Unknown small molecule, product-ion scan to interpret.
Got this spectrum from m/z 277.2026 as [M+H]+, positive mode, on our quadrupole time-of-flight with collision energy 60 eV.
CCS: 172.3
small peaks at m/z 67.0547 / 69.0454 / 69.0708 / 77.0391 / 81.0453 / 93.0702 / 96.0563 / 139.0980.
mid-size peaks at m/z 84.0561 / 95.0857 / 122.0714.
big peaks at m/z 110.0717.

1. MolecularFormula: C15H24N4O
2. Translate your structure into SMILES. n1c(C2CN(C(=O)CC3CCCCC3C)C2)n[nH]c1C
